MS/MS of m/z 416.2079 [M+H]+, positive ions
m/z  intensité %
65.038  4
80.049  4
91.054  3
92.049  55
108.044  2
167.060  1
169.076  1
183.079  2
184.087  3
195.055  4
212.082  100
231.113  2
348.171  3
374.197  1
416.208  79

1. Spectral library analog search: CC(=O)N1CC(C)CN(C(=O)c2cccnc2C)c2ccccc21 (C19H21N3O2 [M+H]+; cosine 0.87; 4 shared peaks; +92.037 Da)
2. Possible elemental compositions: C24H25N5O2 (-0.5 ppm), C19H25F4N5O (+2.6 ppm), C19H28F3N5S (-2.7 ppm), C19H33F4NS2 (+3.8 ppm), C18H30ClN5O4 (+4.8 ppm); 44 CHNOPSFCl formulas within 5 ppm
3. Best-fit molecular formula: C24H25N5O2
4. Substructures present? amide, benzene ring, pyridine
5. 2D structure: CC(=O)N1CC(C)(C)c2ccc(NC(=O)c3cccnc3NCc3ccncc3)cc21
6. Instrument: Orbitrap ID-X
7. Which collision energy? stepped or merged NCE 20/30/60
